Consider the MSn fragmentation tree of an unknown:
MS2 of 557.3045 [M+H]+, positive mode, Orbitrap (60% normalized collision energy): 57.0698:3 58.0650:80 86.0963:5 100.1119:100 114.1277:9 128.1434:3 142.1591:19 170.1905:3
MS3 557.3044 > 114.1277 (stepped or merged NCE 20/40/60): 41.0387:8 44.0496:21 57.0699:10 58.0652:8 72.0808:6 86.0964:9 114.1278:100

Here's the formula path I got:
C31H45N2O5S+ -(C24H29NO5S)-> C7H16N+
Formula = C31H44N2O5S
Smiles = CCCCc1oc2ccc(NS(C)(=O)=O)cc2c1C(=O)c1ccc(OCCCN(CCCC)CCCC)cc1
Name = Dronedarone
